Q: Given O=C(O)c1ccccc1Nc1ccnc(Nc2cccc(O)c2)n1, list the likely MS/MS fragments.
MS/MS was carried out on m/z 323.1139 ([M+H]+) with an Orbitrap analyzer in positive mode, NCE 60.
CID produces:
30-100% at m/z 120.044; 162.055; 186.066; 237.066; 278.092.
5-30% at m/z 65.038; 92.049; 116.049; 143.060; 144.044; 145.040; 170.071; 171.055; 187.050; 196.050; 305.103.
